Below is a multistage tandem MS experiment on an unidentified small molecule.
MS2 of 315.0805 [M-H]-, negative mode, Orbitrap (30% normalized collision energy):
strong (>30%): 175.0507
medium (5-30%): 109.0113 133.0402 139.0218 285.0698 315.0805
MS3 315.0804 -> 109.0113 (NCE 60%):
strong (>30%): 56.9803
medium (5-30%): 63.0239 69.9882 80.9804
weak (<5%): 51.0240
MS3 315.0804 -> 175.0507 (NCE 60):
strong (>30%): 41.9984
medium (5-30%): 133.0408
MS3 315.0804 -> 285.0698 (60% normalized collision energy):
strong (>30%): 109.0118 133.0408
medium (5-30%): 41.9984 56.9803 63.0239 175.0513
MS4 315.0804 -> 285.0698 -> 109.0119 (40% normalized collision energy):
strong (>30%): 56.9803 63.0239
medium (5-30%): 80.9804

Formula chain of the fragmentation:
C16H15N2O3S- -(C10H10N2O3)-> C6H5S-
C16H15N2O3S- -(C7H8OS)-> C9H7N2O2-
C16H15N2O3S- -(CH2O)-> C15H13N2O2S- -(C9H8N2O2)-> C6H5S-
formula: C16H16N2O3S
smiles: CC(=O)Nc1cccc(NC(=O)c2cc3c(s2)CCOC3)c1
